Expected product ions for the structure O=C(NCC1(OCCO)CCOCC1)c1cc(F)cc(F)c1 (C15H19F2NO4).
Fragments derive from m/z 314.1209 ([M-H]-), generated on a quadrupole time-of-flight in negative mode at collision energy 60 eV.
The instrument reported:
mz,intensity,formula
72.0002,2,C6-
73.0084,22,C6H-
93.0148,100,C6H2F-
108.0465,2,
113.0209,49,C6H3F2-
